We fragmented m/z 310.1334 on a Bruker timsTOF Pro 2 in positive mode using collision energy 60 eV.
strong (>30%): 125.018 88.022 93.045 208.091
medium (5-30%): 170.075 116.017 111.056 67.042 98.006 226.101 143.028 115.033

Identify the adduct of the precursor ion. [M+H]+. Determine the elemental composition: C13H19N5O2S. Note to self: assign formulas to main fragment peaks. 208.091 C10H14N3S+, 170.075 C7H12N3S+, 125.018 C5H5N2S+, 111.056 C5H7N2O+, 93.045 C5H5N2+. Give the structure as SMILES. Cc1nnc(C2CC(O)CN2c2nc(C(C)(C)C)ns2)o1.
